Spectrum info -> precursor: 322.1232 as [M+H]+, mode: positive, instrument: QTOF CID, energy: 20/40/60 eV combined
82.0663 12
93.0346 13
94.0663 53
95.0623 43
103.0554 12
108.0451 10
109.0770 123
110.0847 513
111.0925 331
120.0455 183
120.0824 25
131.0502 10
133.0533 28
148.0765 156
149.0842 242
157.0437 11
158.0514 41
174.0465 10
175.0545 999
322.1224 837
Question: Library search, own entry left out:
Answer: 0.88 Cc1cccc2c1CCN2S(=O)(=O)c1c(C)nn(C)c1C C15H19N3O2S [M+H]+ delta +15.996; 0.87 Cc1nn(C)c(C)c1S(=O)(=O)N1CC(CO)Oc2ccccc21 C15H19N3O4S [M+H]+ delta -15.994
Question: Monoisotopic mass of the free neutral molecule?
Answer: 321.1147
Question: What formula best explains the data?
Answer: C15H19N3O3S
Question: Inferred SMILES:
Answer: O=S(=O)(c1c(C)nn(C)c1C)N1CC(C)Oc2ccccc21
